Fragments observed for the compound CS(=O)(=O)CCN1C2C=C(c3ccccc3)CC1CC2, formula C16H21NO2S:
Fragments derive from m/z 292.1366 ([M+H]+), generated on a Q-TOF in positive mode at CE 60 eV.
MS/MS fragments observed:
128.063	100	C10H8+
91.055	77	C7H7+
141.070	27	C11H9+
115.055	24	C9H7+
153.070	22	C12H9+
127.055	18	C10H7+
154.078	13	C12H10+
82.066	10	C5H8N+
152.062	10	C12H8+
80.050	9	C5H6N+
77.039	7	C6H5+
167.087	7	C13H11+
156.082	7	C11H10N+
143.086	6	C11H11+
170.097	5	C12H12N+
168.084	4	C9H14NS+
